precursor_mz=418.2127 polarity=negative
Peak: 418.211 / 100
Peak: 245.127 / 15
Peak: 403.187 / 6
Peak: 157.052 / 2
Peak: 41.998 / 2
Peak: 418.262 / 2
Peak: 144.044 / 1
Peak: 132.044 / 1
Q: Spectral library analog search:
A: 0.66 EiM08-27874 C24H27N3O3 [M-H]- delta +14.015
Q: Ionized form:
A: [M-H]-
Q: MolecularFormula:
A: C25H29N3O3
Q: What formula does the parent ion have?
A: C25H28N3O3-
Q: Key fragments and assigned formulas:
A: 403.187 C24H25N3O3-; 245.127 C14H17N2O2-
Q: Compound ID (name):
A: EiM08-27871
Q: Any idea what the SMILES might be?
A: COc1ccc2[nH]cc(CCNC(=O)C(CC(C)C)N3Cc4ccccc4C3=O)c2c1
Q: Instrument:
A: Orbitrap ID-X
Q: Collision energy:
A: NCE 20%
